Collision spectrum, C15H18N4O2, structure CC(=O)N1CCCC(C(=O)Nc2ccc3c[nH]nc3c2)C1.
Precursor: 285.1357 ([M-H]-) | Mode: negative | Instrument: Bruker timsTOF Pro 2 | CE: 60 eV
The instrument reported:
m/z 132.057 100 C7H6N3-, 104.051 73 C7H6N-, 131.049 15, 91.030 13 C5H3N2-, 144.057 12 C8H6N3-, 103.043 8 C7H5N-, 158.036 8 C8H4N3O-, 116.038 5 C7H4N2-, 84.046 4 C4H6NO-.
